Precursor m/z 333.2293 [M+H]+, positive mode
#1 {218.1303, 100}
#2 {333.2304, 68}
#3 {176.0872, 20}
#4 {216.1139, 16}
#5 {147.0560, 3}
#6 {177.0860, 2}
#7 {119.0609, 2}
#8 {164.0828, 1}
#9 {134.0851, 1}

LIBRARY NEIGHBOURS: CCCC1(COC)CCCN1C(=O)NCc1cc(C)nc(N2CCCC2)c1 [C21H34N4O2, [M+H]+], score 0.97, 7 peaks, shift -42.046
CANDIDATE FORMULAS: C18H28N4O2 (+2.4 ppm), C13H29ClN8 (+5.0 ppm), C15H29F5N2 (-9.2 ppm); 15 CHNOPSFCl formulas within 10 ppm
FORMULA: C18H28N4O2
GROUPS: alcohol; urea; pyridine; pyrrolidine
SMILES: Cc1cc(CNC(=O)N2CCC(O)C2(C)C)cc(N2CCCC2)n1
INSTRUMENT: Bruker timsTOF Pro 2
COLLISION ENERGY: 20/40/60 eV combined
CCS: 188.9
